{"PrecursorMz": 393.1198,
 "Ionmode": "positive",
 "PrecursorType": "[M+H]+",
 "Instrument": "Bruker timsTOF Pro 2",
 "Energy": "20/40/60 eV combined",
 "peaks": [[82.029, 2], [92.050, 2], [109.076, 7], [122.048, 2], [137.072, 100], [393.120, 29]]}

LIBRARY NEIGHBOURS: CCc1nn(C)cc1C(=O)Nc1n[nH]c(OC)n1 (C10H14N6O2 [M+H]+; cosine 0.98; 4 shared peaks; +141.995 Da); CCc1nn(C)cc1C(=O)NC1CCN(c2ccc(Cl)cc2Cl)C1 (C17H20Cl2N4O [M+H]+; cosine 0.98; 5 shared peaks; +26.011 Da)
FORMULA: C18H18F2N4O2S
SMILES: CCc1nn(C)cc1C(=O)Nc1nc(-c2ccc(OC(F)F)cc2)c(C)s1
